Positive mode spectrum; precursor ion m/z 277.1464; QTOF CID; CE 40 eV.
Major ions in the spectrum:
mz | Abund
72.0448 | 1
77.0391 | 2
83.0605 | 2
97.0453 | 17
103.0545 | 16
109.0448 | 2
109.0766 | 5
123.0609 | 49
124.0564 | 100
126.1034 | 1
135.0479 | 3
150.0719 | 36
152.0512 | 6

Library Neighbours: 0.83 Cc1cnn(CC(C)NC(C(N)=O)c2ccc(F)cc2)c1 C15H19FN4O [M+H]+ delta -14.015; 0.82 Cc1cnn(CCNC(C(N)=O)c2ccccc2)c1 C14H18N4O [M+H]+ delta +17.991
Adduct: [M+H]+
Neutral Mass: 276.1386
Candidate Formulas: C14H17FN4O (+1.8 ppm), C14H25FS2 (+3.4 ppm), C13H22ClFN2O (-4.9 ppm); 16 CHNOPSFCl formulas within 10 ppm
Formula: C14H17FN4O
Rdbe: 8
Smiles: Cc1cnn(CCNC(C(N)=O)c2ccc(F)cc2)c1
Name: 2-(4-fluorophenyl)-2-{[2-(4-methyl-1H-pyrazol-1-yl)ethyl]amino}acetamide
